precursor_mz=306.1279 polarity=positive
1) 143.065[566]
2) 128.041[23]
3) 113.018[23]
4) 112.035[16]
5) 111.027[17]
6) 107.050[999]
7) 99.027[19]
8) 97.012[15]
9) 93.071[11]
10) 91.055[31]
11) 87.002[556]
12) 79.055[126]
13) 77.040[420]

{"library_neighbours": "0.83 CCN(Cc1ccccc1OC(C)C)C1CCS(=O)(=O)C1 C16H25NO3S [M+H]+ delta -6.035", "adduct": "[M+H]+", "formula": "C15H19N3O2S", "precursor_ion": "C15H20N3O2S+", "fragments": "143.065 C6H11N2S+; 107.050 C7H7O+; 87.002 C2H3N2S+; 79.055 C6H7+; 77.040 C6H5+", "smiles": "CC(C)(C)c1nnc(CNC(=O)Cc2cccc(O)c2)s1", "name": "N-[(5-tert-butyl-1,3,4-thiadiazol-2-yl)methyl]-2-(3-hydroxyphenyl)acetamide", "instrument": "Bruker timsTOF Pro 2", "collision_energy": "60 eV", "ccs": "176.9"}
